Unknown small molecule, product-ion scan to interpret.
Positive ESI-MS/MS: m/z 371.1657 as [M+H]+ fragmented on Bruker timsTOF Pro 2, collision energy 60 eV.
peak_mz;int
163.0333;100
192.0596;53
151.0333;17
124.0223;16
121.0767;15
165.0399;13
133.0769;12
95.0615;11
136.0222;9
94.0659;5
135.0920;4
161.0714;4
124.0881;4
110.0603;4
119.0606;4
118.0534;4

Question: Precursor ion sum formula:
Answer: C18H23N6OS+
Question: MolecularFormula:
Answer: C18H22N6OS
Question: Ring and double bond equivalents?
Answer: 11
Question: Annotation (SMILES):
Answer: Cc1nc(NCC2CC(=O)N(C)C2c2cnn(C)c2)c2c(C)csc2n1
